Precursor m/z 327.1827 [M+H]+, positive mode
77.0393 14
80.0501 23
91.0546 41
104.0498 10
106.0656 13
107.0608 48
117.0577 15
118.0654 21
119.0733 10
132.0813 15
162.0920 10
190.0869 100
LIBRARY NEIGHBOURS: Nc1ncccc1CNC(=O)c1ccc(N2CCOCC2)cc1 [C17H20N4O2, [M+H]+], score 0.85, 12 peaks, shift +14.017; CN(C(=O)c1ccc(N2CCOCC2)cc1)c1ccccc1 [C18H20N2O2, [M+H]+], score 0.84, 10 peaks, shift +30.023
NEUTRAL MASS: 326.1743
CANDIDATE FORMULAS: C12H28Cl2N6 (+0.5 ppm), C18H22N4O2 (+3.5 ppm), C18H30OS2 (+5.0 ppm), C15H26ClF3N2 (+5.4 ppm); 31 CHNOPSFCl formulas within 10 ppm
FORMULA: C18H22N4O2
DIAGNOSTIC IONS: 77.0393 = phenyl
GROUPS: amide, aniline nitrogen, benzene ring, pyridine, morpholine
SMILES: CN(Cc1ccc(N)nc1)C(=O)c1ccc(N2CCOCC2)cc1
NAME: N-[(6-aminopyridin-3-yl)methyl]-N-methyl-4-(morpholin-4-yl)benzamide
INSTRUMENT: Bruker timsTOF Pro 2
COLLISION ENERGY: 60 eV
CCS: 192.8
